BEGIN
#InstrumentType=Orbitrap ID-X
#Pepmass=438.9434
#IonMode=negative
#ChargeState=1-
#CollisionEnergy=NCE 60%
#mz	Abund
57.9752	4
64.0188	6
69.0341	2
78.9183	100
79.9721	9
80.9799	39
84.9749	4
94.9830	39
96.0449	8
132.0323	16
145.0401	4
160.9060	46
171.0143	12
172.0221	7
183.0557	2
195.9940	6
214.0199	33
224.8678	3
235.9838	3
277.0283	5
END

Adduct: [M-H]-
Neutral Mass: 439.9500
Precursor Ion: C16H12BrN2O4S2-
Fragments: 160.9060 C4H2BrS-, 80.9799 C4HS-, 78.9183 Br-
Diagnostic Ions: 78.9183 = bromide
Formula: C16H13BrN2O4S2
Rdbe: 11
Groups: amide; aniline nitrogen; sulfonamide; benzene ring; furan; thiophene; aryl bromide
Smiles: c1(S(=O)(=O)Nc2ccccc2C(=O)NCc2ccco2)ccc(Br)s1
